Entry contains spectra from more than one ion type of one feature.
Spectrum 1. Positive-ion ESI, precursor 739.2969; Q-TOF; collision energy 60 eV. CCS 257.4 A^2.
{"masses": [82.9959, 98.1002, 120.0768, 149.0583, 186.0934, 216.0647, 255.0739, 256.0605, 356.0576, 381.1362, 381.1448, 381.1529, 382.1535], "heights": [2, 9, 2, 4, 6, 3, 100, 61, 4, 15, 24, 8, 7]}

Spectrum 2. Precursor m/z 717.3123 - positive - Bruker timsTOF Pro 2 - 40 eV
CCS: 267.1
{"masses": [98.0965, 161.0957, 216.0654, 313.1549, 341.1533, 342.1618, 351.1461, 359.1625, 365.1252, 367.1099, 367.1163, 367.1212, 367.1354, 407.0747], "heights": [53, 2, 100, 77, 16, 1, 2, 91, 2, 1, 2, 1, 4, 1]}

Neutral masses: 358.1538 from 739.2969 as [2M+Na]+, 358.1525 from 717.3123 as [2M+H]+.
What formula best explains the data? C19H22N2O5. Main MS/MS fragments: from the [2M+Na]+ precursor, 256.0605 C14H10NO4+, 255.0739 C12H12N2NaO3+, 149.0583 C7H10NaO2+. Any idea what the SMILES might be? O=C(NC1(C(=O)O)CCCCC1)c1ccc(CN2C(=O)CCC2=O)cc1.
